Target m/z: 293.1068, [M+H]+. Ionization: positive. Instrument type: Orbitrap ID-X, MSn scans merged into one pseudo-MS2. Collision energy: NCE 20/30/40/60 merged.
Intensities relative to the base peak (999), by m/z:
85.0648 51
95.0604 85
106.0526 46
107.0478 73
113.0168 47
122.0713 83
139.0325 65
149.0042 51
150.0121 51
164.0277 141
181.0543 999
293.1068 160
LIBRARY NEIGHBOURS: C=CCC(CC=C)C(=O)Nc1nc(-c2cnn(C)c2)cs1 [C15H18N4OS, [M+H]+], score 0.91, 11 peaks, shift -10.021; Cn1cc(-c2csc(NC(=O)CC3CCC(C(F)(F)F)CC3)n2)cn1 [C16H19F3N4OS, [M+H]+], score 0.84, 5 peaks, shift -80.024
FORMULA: C13H16N4O2S
FRAGMENTS: 181.0543 C7H9N4S+, 164.0277 C7H6N3S+, 150.0121 C6H4N3S+, 149.0042 C6H3N3S+, 139.0325 C6H7N2S+, 113.0168 C4H5N2S+, 85.0648 C5H9O+
GROUPS: amide, pyrazole, thiazole
SMILES: O1CCC(C(=O)Nc2nc(-c3cnn(C)c3)cs2)CC1
